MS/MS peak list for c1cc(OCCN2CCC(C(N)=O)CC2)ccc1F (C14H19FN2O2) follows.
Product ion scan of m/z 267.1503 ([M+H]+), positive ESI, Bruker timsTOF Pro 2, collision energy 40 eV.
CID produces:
[82.065  51; 83.073  39; 96.081  100; 110.096  44; 111.104  47; 138.092  74; 222.129  28; 250.124  56]
Collision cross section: 162.1
